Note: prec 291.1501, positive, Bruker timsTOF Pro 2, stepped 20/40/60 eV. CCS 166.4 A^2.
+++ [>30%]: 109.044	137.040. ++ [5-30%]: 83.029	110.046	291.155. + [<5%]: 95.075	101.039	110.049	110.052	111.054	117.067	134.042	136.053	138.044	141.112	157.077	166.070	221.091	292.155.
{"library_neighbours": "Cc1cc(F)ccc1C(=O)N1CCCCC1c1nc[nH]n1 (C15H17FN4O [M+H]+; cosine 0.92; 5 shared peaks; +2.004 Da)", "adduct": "[M+H]+", "neutral_mass": "290.1431", "formula": "C16H19FN2O2", "fragments": "137.040 C8H6FO+; 109.044 C7H6F+", "groups": "amide, lactam, benzene ring, piperidine, aryl fluoride", "smiles": "Cc1ccc(F)cc1C(=O)N1CCCC2C(=O)N(C)CC21"}
